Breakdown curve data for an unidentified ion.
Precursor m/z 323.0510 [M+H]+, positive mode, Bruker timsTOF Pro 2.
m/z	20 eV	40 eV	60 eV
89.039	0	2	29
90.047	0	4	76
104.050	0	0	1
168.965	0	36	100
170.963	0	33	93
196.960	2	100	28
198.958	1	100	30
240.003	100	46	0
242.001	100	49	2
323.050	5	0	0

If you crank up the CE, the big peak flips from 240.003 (C10H11BrNO+) to 168.965 (C7H6Br+).
FRAGMENTS: 240.003 C10H11BrNO+, 196.960 C8H6BrO+, 168.965 C7H6Br+, 90.047 C7H6+, 89.039 C7H5+
FORMULA: C13H15BrN4O
SMILES: Cc1c(Br)cccc1C(=O)NCCn1cnnc1C
